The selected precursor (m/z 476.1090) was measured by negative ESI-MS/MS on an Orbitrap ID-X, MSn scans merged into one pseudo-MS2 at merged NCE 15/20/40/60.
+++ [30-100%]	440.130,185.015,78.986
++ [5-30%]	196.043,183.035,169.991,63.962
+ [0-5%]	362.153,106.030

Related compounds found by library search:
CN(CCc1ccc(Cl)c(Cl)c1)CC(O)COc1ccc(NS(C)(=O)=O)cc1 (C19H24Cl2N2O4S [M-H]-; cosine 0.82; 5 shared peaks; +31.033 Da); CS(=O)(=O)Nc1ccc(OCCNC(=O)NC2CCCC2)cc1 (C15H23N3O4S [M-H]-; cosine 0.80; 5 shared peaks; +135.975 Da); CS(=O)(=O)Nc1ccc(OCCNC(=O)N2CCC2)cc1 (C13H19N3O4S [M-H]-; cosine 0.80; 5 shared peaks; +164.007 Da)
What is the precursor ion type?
[M+Cl]-
Write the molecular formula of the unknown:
C19H27N3O5S2
Characteristic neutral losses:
ClH (hydrogen chloride) to 440.130
Predicted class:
Benzene and substituted derivatives / Sulfanilides
Name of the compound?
Dofetilide
Assigned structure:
CN(CCOc1ccc(NS(C)(=O)=O)cc1)CCc1ccc(NS(C)(=O)=O)cc1
